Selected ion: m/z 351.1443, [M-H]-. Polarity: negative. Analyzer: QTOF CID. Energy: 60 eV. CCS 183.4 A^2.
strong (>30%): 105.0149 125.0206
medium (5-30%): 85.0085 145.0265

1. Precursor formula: C17H18F3N4O-
2. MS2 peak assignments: 145.0265 C7H4F3-; 125.0206 C7H3F2-; 105.0149 C7H2F-
3. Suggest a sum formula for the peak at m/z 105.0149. C7H2F-
4. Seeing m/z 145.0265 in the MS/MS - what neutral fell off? C10H14N4O
5. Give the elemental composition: C17H19F3N4O
6. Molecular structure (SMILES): Cn1nccc1N1CCCC(NC(=O)c2cccc(C(F)F)c2F)C1
7. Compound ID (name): 3-(difluoromethyl)-2-fluoro-N-[1-(1-methyl-1H-pyrazol-5-yl)piperidin-3-yl]benzamide
